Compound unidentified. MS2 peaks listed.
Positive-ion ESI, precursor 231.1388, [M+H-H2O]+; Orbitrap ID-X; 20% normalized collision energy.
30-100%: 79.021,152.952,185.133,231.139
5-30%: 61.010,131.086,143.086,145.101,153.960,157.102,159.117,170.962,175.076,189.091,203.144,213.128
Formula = C15H20O3
Smiles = C=C1C(=O)OC23C1CCC(C)C2CCC1(C)OC13
Name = Arteannuin B
Main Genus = Artemisia
